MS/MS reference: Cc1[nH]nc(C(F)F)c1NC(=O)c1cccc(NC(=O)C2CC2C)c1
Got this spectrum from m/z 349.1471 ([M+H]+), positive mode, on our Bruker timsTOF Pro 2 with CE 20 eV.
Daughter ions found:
high: 227.0931, 309.1350
mid: 83.0496, 329.1411
low: 202.0870, 247.0991
Collision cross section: 188.1
